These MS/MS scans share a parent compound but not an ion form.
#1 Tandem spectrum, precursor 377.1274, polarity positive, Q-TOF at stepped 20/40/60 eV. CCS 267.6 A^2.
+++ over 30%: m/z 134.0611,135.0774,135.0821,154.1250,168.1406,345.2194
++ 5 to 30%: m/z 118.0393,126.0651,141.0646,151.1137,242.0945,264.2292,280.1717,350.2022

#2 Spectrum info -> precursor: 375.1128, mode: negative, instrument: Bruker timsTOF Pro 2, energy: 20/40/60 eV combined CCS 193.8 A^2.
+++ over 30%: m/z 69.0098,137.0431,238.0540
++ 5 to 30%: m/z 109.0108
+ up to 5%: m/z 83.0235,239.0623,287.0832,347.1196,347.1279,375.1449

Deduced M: 376.1201 from 377.1274 as [M+H]+; 376.1201 from 375.1128 as [M-H]-.
1. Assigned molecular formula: C17H20N4O4S
2. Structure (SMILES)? C1CCCc2cc(C(=O)NCC(=O)N3CCOCC3c3ncon3)sc21
